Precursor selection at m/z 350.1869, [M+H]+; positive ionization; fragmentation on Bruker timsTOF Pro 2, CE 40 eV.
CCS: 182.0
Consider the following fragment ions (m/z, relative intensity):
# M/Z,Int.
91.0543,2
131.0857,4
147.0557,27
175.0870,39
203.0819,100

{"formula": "C21H23N3O2", "smiles": "O=C(c1cccc(N2CCCNC2=O)c1)N1CCc2ccccc2CC1", "name": "1-[3-(2,3,4,5-tetrahydro-1H-3-benzazepine-3-carbonyl)phenyl]-1,3-diazinan-2-one"}
